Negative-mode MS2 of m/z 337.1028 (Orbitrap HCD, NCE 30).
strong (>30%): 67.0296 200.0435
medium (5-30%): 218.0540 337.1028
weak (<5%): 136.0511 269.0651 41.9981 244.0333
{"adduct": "[M-H]-", "neutral_mass": "338.1103", "formula": "C14H13F3N6O", "diagnostic_ions": "41.9981 = cyanate", "groups": "amide; pyridine; pyrazole; trifluoromethyl", "smiles": "Cn1nc(C(F)(F)F)c2cc(C(=O)NCCn3cccn3)cnc21"}
